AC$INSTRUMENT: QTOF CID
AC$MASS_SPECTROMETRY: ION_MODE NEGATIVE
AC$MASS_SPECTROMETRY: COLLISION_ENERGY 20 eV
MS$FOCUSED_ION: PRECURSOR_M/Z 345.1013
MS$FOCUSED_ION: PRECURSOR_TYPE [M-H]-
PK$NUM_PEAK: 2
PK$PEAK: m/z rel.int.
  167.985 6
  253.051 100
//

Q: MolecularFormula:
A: C18H19ClN2O3
Q: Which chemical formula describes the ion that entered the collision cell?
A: C18H18ClN2O3-
Q: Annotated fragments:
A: 167.985 C7H3ClNO2-
Q: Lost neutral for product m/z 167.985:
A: C11H15NO
Q: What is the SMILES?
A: O=C(Nc1ccc(OCc2cccnc2)c(Cl)c1)C1CCCOC1
